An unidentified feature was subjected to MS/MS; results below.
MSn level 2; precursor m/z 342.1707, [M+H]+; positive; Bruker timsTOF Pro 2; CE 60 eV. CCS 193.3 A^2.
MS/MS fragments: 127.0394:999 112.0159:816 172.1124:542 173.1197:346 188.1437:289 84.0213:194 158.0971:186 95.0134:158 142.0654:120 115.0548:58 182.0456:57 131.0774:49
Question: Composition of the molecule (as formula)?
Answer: C20H23NO4
Question: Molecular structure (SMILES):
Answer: COc1coc(C(=O)N2CCc3ccc(C(C)(C)C)cc3C2)cc1=O
